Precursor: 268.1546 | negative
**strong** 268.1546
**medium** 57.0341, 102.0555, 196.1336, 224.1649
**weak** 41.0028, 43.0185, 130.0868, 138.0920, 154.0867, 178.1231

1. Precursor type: [M-H]-
2. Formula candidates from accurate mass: C8H24N5O3P (+0.7 ppm), C15H24FNS (+2.0 ppm), C12H25F2NOS (-2.3 ppm), C7H20FN7O3 (+2.6 ppm), C14H23NO4 (-3.1 ppm); 6 CHNOPSFCl formulas within 5 ppm
3. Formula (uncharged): C14H23NO4
4. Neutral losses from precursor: CO2 (carbon dioxide) to 224.1649
5. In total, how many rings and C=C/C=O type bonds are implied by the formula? 4
6. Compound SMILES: CCOC(CC)C(=O)N1CCC2(CC1)CC2C(=O)O
7. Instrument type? Orbitrap ID-X
8. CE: NCE 20/30/60 merged
